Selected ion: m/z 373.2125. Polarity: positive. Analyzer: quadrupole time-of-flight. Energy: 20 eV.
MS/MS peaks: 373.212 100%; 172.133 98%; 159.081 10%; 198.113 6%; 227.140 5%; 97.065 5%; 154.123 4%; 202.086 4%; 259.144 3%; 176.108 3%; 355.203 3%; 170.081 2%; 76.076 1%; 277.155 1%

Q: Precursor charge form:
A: [M+H]+
Q: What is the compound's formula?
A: C21H28N2O4
Q: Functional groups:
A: urea, benzene ring, morpholine, furan
Q: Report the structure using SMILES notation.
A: Cc1oc2ccccc2c1CCNC(=O)N1CC(C)OC2(CCOCC2)C1
Q: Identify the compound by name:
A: 2-methyl-N-[2-(2-methyl-1-benzofuran-3-yl)ethyl]-1,9-dioxa-4-azaspiro[5.5]undecane-4-carboxamide
